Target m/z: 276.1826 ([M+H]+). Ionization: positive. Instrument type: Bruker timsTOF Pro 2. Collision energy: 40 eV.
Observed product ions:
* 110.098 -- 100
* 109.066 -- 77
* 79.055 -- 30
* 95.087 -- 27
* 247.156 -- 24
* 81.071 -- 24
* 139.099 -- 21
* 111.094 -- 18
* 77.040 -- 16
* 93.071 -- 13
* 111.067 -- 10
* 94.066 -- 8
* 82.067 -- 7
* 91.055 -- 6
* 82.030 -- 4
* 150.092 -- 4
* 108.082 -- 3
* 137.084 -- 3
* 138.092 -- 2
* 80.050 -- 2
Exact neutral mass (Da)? 275.1746
Deduce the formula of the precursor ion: C14H22N5O+
Write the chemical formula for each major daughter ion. 247.156 C13H19N4O+, 139.099 C6H11N4+, 111.094 C6H11N2+, 110.098 C7H12N+, 109.066 C7H9O+, 95.087 C7H11+, 81.071 C6H9+, 79.055 C6H7+
Write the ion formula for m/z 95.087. C7H11+
Neutral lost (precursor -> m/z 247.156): CH3N
Molecular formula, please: C14H21N5O
rdbe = 7
Functional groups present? amide, secondary amine
Deduced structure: O=C(C1NCC12CCCC2)N1CCCn2nncc2C1
